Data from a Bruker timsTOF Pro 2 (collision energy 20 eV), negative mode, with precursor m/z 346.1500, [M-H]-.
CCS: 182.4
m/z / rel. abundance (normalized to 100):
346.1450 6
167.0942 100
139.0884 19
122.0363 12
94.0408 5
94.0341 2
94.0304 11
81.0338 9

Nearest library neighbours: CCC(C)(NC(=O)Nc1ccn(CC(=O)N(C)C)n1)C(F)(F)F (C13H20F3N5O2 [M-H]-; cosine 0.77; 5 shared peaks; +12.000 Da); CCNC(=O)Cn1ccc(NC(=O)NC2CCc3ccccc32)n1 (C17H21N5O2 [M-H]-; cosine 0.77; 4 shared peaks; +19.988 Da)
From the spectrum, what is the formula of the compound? C14H20F3N5O2
Precursor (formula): C14H19F3N5O2-
Top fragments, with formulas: 167.0942 C7H11N4O-, 122.0363 C5H4N3O-, 94.0408 C4H4N3-, 94.0304 C5H4NO-
Substructure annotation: amide, urea, pyrazole, trifluoromethyl
Please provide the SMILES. CN(C)C(=O)Cn1ccc(NC(=O)NC(C)(C2CC2)C(F)(F)F)n1
What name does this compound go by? 2-(3-{[(2-cyclopropyl-1,1,1-trifluoropropan-2-yl)carbamoyl]amino}-1H-pyrazol-1-yl)-N,N-dimethylacetamide
